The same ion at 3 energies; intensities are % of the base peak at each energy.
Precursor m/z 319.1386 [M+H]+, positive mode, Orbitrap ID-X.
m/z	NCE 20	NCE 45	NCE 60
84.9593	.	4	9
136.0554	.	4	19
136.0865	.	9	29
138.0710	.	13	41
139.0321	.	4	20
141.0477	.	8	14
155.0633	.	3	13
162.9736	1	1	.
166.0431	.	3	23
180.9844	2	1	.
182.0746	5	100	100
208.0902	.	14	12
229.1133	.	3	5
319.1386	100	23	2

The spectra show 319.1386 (C16H20FN4S+) as the strongest signal at low energy, with 182.0746 (C8H12N3S+) taking its place at high energy.
Fragments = 208.0902 C10H14N3S+, 182.0746 C8H12N3S+, 166.0431 C7H8N3S+, 141.0477 C6H9N2S+, 139.0321 C6H7N2S+, 138.0710 C8H9FN+, 136.0865 C7H10N3+, 136.0554 C8H7FN+
Formula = C16H19FN4S
Smiles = CSc1ncc(C)c(N2CCN(c3ccc(F)cc3)CC2)n1
